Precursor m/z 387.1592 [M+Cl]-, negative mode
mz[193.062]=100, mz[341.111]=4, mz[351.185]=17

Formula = C20H24N4O2
Rdbe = 11
Smiles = C1CCCc2c(C(=O)NC3CCCN(C(=O)c4ccccc4)C3)n[nH]c21
Instrument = Orbitrap ID-X
Collision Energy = NCE 20
